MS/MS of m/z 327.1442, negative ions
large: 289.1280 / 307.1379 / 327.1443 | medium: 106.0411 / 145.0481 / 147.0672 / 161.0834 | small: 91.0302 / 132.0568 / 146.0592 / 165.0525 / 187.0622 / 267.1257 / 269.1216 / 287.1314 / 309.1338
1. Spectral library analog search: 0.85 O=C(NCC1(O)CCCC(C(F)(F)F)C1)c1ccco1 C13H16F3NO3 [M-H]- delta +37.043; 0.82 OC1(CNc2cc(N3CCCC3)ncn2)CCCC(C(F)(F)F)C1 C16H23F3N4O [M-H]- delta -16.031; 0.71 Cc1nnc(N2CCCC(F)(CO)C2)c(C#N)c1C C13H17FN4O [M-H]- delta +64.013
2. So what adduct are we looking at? [M-H]-
3. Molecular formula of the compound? C15H19F3N4O
4. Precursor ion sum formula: C15H18F3N4O-
5. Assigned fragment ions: 307.1379 C15H17F2N4O-, 289.1280 C12H16F3N4O-, 147.0672 C7H7N4-
6. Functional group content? alcohol, pyrazole, trifluoromethyl
7. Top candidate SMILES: Cc1cc2c(NCC3(O)CCCC(C(F)(F)F)C3)nccn2n1
8. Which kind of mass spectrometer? Bruker timsTOF Pro 2
9. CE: stepped 20/40/60 eV
10. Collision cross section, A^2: 174.2
